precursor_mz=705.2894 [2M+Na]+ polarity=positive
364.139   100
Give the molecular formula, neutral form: C17H19N5O3. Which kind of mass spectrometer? Bruker timsTOF Pro 2. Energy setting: 40 eV. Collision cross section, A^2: 264.1.
